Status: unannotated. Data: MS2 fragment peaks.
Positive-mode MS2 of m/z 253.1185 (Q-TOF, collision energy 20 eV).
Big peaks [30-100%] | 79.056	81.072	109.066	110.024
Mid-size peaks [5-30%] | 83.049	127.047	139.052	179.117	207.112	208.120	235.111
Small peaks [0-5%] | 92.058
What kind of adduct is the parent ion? [M+H]+. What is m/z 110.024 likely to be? C5H4NO2+. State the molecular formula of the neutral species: C12H16N2O4. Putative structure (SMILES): Cc1ncoc1C(=O)NCC(CC1CC1)C(=O)O.
